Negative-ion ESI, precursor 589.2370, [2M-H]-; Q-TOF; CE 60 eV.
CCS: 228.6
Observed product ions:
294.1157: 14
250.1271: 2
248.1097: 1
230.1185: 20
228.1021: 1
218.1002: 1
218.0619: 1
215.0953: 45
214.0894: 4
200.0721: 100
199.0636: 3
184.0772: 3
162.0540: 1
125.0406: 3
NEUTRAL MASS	295.1220
PRECURSOR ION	C30H35F2N2O8-
FRAGMENTS	230.1185 C14H16NO2-; 200.0721 C12H10NO2-; 184.0772 C12H10NO-
FORMULA	C15H18FNO4
RDBE	7
GROUPS	carboxylic acid; amide; methoxy; benzene ring; piperidine; aryl fluoride
NAME	1-(2-fluoro-4-methoxybenzoyl)-3-methylpiperidine-2-carboxylic acid
SMILES	COc1ccc(C(=O)N2CCCC(C)C2C(=O)O)c(F)c1
